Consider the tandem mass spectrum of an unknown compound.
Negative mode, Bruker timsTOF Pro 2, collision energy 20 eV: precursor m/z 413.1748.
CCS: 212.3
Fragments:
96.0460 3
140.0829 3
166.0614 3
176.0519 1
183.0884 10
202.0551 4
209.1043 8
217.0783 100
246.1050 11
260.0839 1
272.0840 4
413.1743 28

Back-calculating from [M-H]-, 413.1748 + 1.0073 yields a neutral mass of 414.1821 Da.
We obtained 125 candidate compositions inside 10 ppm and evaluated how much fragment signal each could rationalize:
C21H27N4O3P 0.0 ppm, 100%
C22H27ClN4O2 -0.4 ppm, 100%
C20H23FN6O3 +1.2 ppm, 100%
Fragment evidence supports C20H23FN6O3 and C21H27N4O3P equally; accepted formula C20H23FN6O3 at +1.2 ppm with RDBE 12.
Explained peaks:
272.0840 C14H11FN3O2-, loss of C6H11N3O
246.1050 C13H13FN3O-, loss of C7H9N3O2
217.0783 C12H10FN2O-, loss of C8H12N4O2
209.1043 C9H13N4O2-, loss of C11H9FN2O
183.0884 C7H11N4O2-, loss of C13H11FN2O
Which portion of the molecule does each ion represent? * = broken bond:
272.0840 *C(=O)N1CCCC(c2nc(-c3cccc(F)c3)no2)C1
246.1050 *N1CCCC(c2nc(-c3cccc(F)c3)no2)C1
183.0884 *N(*)C(=O)Nc1cnn(CCOC)c1
Compound: COCCn1cc(NC(=O)N2CCCC(c3nc(-c4cccc(F)c4)no3)C2)cn1; Formula: C20H23FN6O3
